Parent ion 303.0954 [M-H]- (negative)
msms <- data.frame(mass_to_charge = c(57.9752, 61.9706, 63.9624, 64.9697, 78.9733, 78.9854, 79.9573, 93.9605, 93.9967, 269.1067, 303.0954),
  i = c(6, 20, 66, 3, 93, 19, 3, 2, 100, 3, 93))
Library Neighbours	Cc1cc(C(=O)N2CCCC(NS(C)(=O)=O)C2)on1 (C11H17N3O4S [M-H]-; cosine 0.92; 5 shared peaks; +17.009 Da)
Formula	C11H20N4O2S2
Fragments	93.9967 CH4NO2S-; 78.9733 HNO2S-; 63.9624 O2S-
Smiles	CC(C)c1nsc(CN2CCC(NS(C)(=O)=O)C2)n1
Instrument	Orbitrap ID-X, MSn scans merged into one pseudo-MS2
Collision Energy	NCE 20/40/45/60 merged
